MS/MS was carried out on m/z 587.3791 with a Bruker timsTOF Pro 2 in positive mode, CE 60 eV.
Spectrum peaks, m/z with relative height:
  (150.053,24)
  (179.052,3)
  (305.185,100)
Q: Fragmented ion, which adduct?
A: [2M+Na]+
Q: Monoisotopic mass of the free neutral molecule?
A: 282.1943
Q: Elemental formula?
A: C15H26N2O3
Q: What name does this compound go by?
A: 1-{[cyclohexyl(ethyl)carbamoyl]methyl}pyrrolidine-3-carboxylic acid
Q: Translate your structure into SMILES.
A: CCN(C(=O)CN1CCC(C(=O)O)C1)C1CCCCC1
